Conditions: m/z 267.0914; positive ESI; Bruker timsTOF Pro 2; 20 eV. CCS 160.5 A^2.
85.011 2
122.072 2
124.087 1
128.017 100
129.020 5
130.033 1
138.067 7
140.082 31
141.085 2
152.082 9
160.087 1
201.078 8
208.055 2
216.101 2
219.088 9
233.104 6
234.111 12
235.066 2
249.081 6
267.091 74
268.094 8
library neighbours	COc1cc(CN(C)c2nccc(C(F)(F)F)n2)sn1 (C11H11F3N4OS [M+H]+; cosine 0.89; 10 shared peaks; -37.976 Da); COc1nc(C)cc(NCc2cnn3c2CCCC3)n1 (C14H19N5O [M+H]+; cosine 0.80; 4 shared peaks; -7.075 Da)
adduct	[M+H]+
neutral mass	266.0837
formula	C11H14N4O2S
precursor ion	C11H15N4O2S+
smiles	COc1cc(CN(C)c2nccc(CO)n2)sn1
